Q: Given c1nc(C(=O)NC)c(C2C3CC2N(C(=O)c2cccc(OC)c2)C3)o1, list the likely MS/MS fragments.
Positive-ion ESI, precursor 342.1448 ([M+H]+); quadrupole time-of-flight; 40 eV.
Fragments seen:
mzs <- c(165.0670, 135.0449, 134.0245, 107.0498, 92.0261, 77.0393)
intensities <- c(5, 100, 5, 44, 8, 13)
CCS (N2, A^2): 174.6
